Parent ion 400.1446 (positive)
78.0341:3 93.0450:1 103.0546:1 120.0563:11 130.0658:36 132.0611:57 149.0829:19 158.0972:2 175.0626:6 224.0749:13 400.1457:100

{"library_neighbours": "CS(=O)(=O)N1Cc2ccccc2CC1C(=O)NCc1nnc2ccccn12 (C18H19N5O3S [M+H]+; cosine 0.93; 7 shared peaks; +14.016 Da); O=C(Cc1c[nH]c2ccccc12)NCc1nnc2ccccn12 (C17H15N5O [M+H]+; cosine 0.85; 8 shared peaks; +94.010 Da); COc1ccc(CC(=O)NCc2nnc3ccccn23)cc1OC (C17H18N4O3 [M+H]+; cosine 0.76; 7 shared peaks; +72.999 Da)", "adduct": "[M+H]+", "candidate_formulas": "C19H21N5O3S (+2.0 ppm), C13H23F2N5O5S (-3.7 ppm), C19H24ClF2N3S (+6.4 ppm), C12H22FN5O9 (-7.1 ppm); 132 CHNOPSFCl formulas within 10 ppm", "formula": "C19H21N5O3S", "fragments": "224.0749 C11H14NO2S+, 175.0626 C8H7N4O+, 149.0829 C7H9N4+, 130.0658 C9H8N+, 120.0563 C6H6N3+", "rdbe": "12", "smiles": "CCS(=O)(=O)N1Cc2ccccc2CC1C(=O)NCc1nnc2ccccn12", "instrument": "Bruker timsTOF Pro 2", "collision_energy": "20/40/60 eV combined", "ccs": "186.9"}
